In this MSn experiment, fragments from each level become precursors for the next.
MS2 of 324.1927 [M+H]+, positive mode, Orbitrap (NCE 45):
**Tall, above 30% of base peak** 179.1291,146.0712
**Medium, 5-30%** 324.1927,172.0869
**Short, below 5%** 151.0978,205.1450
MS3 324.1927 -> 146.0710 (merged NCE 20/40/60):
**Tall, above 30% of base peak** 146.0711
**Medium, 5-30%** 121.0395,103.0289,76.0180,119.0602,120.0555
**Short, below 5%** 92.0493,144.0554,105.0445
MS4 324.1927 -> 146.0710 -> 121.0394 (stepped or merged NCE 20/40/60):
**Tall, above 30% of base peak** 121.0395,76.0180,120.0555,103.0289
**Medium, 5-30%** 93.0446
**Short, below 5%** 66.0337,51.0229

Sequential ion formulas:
C17H22N7+ -(C9H14N4)-> C8H8N3+
Best-fit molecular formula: C17H21N7. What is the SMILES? CCNc1cc(C)nc(N2CCN(c3cc(C#N)ccn3)CC2)n1.
